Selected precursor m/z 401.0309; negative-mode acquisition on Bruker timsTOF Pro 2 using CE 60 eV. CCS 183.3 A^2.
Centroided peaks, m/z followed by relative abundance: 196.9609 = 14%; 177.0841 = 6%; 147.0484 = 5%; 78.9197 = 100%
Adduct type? [M-H]-. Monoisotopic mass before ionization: 402.0379. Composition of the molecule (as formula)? C19H16BrFN2O2. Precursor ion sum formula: C19H15BrFN2O2-. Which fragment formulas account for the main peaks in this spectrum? 196.9609 C8H6BrO-, 177.0841 C10H10FN2-, 78.9197 Br-. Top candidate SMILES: O=C(NCCc1c[nH]c2ccc(F)cc12)C1COc2ccc(Br)cc21. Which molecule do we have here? 5-bromo-N-[2-(5-fluoro-1H-indol-3-yl)ethyl]-2,3-dihydro-1-benzofuran-3-carboxamide.
